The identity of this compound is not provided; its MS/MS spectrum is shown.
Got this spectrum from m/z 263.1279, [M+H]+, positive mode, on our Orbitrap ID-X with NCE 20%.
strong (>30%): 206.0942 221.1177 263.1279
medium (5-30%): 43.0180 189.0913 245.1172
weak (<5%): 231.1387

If [M+H]+ is correct, the neutral compound is 263.1279 - 1.0073 = 262.1206 Da.
Candidates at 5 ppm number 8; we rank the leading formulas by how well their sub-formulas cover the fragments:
C15H18O4 +0.4 ppm, 100%
C10H19ClN4O2 +3.7 ppm, 100%
C9H19N4O3P +4.4 ppm, 98%
Result: C15H18O4 (+0.4 ppm, RDBE 7). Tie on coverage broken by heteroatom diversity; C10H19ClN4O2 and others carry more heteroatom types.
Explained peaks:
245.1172 C15H17O3+, loss of water (H2O)
231.1387 C15H19O2+, loss of O2
221.1177 C13H17O3+, loss of C2H2O
206.0942 C12H14O3+, loss of C3H5O
189.0913 C12H13O2+, loss of C3H6O2
43.0180 C2H3O+, loss of C13H16O3
Classification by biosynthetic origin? Terpenoids; Sesquiterpenoids; Eudesmane sesquiterpenoids
Which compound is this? 1-Dehydroperuvinine, C15H18O4, SMILES C=C1C(=O)OC2CC(C)C3=CC(=O)C(O)C3(C)CC12.
